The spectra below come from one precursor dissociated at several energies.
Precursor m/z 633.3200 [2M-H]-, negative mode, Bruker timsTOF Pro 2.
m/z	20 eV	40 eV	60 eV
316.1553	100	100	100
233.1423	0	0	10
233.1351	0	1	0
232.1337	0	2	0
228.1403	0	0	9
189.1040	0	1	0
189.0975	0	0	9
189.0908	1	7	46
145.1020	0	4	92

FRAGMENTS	316.1553 C18H22NO4-, 189.0908 C12H13O2-, 145.1020 C11H13-
FORMULA	C18H23NO4
SMILES	CC1(C(=O)N2CCOC(CC(=O)O)C2)CCCc2ccccc21
